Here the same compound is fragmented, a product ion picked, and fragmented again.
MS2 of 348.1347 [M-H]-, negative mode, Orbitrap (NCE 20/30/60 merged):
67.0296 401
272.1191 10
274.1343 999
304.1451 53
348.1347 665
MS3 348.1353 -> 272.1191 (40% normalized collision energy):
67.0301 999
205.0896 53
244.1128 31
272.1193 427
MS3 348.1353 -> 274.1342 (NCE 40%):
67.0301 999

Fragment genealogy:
C20H18N3O3- -(C2H4O3)-> C18H14N3-
C20H18N3O3- -(C2H2O3)-> C18H16N3-
Formula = C20H19N3O3
Smiles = O=C(O)C1CCOC1c1cncc(-c2cccc(Cn3cccn3)c2)c1
Name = rac-(2R,3R)-2-(5-{3-[(1H-pyrazol-1-yl)methyl]phenyl}pyridin-3-yl)oxolane-3-carboxylic acid
